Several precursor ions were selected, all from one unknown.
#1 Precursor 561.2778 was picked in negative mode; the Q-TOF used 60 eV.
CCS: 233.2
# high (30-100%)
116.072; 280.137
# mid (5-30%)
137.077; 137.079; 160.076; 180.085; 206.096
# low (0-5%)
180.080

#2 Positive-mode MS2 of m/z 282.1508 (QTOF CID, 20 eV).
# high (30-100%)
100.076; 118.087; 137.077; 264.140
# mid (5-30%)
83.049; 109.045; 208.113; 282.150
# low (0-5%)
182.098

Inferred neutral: 281.1425 from 561.2778 as [2M-H]-, 281.1435 from 282.1508 as [M+H]+
1. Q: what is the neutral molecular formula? C15H20FNO3
2. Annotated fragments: from the [2M-H]- precursor, 206.096 C15H12N-, 160.076 C10H10NO-, 137.077 C9H10F-, 116.072 C5H10NO2-
3. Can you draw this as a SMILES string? CCC(C(=O)NC(C)C(C)C(=O)O)c1ccc(F)cc1
4. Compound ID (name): 3-[2-(4-fluorophenyl)butanamido]-2-methylbutanoic acid
